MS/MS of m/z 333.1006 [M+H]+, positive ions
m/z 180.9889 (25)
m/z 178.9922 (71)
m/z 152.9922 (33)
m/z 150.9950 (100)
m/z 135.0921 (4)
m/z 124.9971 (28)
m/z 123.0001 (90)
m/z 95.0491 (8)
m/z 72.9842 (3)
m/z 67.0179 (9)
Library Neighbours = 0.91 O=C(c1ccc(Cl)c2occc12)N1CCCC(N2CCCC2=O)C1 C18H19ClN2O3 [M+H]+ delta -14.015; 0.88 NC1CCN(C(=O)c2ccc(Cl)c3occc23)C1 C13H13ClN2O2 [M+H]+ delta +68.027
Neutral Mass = 332.0928
Formula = C17H17ClN2O3
Smiles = O=C1CC2(CCC2)N(C(=O)c2ccc(Cl)c3occc23)CCN1
Instrument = Bruker timsTOF Pro 2
Collision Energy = 60 eV
Ccs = 173.1
